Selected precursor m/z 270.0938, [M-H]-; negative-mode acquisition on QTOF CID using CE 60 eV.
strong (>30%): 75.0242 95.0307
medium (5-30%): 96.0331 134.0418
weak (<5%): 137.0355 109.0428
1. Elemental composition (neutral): C16H14FNO2
2. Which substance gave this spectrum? 3-fluoro-N-(3-phenyloxetan-3-yl)benzamide
3. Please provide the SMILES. O=C(NC1(c2ccccc2)COC1)c1cccc(F)c1
